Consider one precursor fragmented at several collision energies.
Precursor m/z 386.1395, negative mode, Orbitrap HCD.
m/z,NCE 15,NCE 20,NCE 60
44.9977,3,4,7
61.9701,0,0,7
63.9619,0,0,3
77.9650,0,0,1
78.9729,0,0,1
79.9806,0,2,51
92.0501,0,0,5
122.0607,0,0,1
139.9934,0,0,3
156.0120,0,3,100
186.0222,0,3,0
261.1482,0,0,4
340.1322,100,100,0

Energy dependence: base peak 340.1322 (C15H22N3O4S-) at low CE -> 156.0120 (C6H6NO2S-) at high CE.
Fragmented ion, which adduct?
[M+HCOO]-
Major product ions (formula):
340.1322 C15H22N3O4S-, 156.0120 C6H6NO2S-, 79.9806 H2NO2S-
So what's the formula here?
C15H23N3O4S
Proposed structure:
C(NC(=O)c1cc(S(N)(=O)=O)ccc1OC)C1CCCN1CC
Compound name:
Levosulpiride
